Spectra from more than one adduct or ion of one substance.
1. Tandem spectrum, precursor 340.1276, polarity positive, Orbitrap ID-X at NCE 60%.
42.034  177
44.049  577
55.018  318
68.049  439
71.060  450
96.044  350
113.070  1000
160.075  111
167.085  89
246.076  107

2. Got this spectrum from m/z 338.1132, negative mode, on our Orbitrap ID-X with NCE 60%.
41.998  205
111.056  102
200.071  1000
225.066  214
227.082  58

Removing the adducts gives 339.1203 from 340.1276 as [M+H]+; 339.1205 from 338.1132 as [M-H]-.
1. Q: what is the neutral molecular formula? C18H17N3O4
2. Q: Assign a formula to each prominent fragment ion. from the [M-H]- precursor, 227.082 C13H11N2O2-, 225.066 C13H9N2O2-, 200.071 C12H10NO2-, 111.056 C5H7N2O-, 41.998 CNO-
3. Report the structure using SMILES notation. O=C(Nc1onc(C)c1C)c1c(O)c2cccc3c2n(c1=O)CCC3
